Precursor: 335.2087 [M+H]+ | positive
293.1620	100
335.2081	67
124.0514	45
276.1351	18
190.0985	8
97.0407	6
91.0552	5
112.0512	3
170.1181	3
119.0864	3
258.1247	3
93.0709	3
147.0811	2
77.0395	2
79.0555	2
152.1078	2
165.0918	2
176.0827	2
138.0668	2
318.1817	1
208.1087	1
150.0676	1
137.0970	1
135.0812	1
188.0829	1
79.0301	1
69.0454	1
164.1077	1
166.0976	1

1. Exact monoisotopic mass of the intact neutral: 334.2005
2. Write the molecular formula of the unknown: C17H26N4O3
3. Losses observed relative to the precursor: C3H6 (propene) to 293.1620
4. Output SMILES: CC(C)Oc1nccnc1N1CCC(C2OCCC2C(N)=O)CC1
5. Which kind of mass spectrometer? Bruker timsTOF Pro 2
6. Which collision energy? stepped 20/40/60 eV
7. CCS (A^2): 177.5
